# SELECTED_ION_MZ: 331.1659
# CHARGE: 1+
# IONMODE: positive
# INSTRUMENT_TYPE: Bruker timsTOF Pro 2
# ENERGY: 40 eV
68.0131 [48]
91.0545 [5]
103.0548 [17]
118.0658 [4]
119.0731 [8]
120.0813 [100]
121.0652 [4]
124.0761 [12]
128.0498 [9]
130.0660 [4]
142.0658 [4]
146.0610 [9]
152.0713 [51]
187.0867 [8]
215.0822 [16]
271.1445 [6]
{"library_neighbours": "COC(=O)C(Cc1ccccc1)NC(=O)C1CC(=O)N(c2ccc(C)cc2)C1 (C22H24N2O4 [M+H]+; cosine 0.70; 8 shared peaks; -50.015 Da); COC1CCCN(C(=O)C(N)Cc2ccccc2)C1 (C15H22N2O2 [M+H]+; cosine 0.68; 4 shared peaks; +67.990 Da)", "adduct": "[M+H]+", "candidate_formulas": "C13H25F3N2O2S (-0.8 ppm), C18H22N2O4 (+2.0 ppm), C9H27N6O3PS (-5.1 ppm); 47 CHNOPSFCl formulas within 10 ppm", "formula": "C18H22N2O4", "precursor_ion": "C18H23N2O4+", "fragments": "215.0822 C12H11N2O2+; 152.0713 C8H10NO2+; 146.0610 C9H8NO+; 128.0498 C9H6N+; 124.0761 C7H10NO+; 120.0813 C8H10N+; 103.0548 C8H7+; 68.0131 C3H2NO+", "diagnostic_ions": "120.0813 = phenylalanine immonium, 91.0545 = benzyl/tropylium", "smiles": "CCC(C)c1cc(C(=O)NC(Cc2ccccc2)C(=O)OC)on1"}
